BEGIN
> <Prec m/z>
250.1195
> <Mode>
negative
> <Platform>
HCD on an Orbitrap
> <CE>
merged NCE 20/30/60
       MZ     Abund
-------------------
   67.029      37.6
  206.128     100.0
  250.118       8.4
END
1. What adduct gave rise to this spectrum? [M-H]-
2. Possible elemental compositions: C10H19F2N3S (0.0 ppm), C12H17N3O3 (-0.9 ppm), C7H18ClN7O (+2.6 ppm)
3. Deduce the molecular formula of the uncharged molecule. C12H17N3O3
4. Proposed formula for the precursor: C12H16N3O3-
5. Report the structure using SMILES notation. CC(C(=O)N1CCCC1CC(=O)O)n1cccn1
